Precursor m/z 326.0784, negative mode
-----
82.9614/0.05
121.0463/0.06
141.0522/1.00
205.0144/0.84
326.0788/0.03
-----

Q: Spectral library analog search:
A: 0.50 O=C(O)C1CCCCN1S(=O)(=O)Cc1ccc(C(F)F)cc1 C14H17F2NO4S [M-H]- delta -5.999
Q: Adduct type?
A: [M-H]-
Q: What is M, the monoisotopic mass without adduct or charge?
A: 327.0853
Q: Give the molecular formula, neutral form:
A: C14H15F2N3O2S
Q: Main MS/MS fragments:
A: 205.0144 C8H7F2O2S-, 141.0522 C8H7F2-, 121.0463 C8H6F-
Q: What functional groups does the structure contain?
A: sulfone, benzene ring
Q: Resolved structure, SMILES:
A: O=S(=O)(Cc1ccc(C(F)F)cc1)Cc1nc(C2CC2)n[nH]1
Q: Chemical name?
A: 3-cyclopropyl-5-({[4-(difluoromethyl)phenyl]methanesulfonyl}methyl)-1H-1,2,4-triazole
Q: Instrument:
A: Bruker timsTOF Pro 2
Q: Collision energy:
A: 20 eV
Q: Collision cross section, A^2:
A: 174.1
